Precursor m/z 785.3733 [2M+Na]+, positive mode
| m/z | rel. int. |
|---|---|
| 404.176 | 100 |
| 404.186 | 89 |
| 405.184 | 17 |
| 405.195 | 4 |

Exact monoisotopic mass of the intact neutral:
381.1913
Formula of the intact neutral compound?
C19H23N7O2
Which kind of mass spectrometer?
Bruker timsTOF Pro 2
Which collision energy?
40 eV
Collision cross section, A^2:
286.8
